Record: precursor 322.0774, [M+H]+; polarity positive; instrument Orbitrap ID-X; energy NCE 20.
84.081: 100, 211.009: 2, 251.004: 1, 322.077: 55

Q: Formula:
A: C15H16ClN3OS
Q: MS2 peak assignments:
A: 84.081 C5H10N+
Q: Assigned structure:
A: O=C(CN1CCCC1)Nc1nc(-c2ccc(Cl)cc2)cs1
